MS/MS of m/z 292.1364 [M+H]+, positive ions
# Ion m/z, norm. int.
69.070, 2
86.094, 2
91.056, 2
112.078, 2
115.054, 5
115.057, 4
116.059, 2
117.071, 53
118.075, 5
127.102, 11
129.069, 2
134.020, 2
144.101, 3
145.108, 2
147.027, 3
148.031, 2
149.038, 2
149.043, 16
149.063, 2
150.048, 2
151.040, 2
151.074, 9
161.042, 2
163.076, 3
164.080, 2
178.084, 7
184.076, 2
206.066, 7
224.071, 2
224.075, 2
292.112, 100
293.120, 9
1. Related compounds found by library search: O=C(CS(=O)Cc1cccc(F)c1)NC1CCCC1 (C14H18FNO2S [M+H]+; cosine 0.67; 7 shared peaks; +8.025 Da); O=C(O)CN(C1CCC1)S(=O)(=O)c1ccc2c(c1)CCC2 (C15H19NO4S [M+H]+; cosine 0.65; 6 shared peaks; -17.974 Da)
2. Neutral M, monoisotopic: 291.1293
3. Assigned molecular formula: C16H21NO2S
4. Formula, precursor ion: C16H22NO2S+
5. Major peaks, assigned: 149.043 C9H9S+, 117.071 C9H9+, 115.054 C9H7+
6. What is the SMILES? O=C(CS(=O)CC=Cc1ccccc1)NC1CCCC1
7. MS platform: Bruker timsTOF Pro 2
8. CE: 20 eV
9. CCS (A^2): 246.1
